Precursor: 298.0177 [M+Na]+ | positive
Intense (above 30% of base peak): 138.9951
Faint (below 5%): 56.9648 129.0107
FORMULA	C10H13NO4S2
INSTRUMENT	Orbitrap ID-X
COLLISION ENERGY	NCE 60%
